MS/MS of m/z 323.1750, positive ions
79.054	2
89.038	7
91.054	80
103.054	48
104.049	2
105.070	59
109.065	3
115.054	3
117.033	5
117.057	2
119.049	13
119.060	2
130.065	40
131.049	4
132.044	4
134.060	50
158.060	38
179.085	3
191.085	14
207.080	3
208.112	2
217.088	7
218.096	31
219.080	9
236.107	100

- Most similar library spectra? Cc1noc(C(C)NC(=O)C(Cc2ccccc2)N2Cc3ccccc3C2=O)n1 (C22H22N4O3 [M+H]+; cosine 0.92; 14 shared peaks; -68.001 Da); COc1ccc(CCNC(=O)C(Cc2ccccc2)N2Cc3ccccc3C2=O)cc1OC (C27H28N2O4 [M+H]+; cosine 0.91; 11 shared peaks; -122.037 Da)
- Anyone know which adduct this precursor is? [M+H]+
- Formula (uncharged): C20H22N2O2
- Exercise: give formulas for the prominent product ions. 236.107 C16H14NO+; 105.070 C8H9+; 91.054 C7H7+
- Proposed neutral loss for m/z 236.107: C4H9NO
- RDBE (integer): 11
- Structural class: Amino acids, peptides, and analogues
- Write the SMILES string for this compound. c1ccccc1CC(C(=O)NC(C)C)N1Cc2ccccc2C1=O
- MS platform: Orbitrap ID-X
- Which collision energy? 60% (normalized)
